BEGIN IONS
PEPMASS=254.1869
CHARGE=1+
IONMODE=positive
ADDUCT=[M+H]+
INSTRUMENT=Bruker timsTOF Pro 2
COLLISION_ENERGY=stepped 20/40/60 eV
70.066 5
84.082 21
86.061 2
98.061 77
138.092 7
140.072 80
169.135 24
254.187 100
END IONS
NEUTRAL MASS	253.1790
PRECURSOR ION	C13H24N3O2+
FRAGMENTS	169.135 C9H17N2O+, 140.072 C7H10NO2+, 138.092 C8H12NO+, 98.061 C5H8NO+, 84.082 C5H10N+
DIAGNOSTIC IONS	84.082 = tetrahydropyridinium (piperidine type); 70.066 = pyrrolinium (proline/pyrrolidine immonium)
FORMULA	C13H23N3O2
RDBE	4
GROUPS	amide, lactam, secondary amine, piperidine
NAME	1-{3-[3-(methylamino)piperidin-1-yl]-3-oxopropyl}pyrrolidin-2-one
SMILES	CNC1CCCN(C(=O)CCN2CCCC2=O)C1
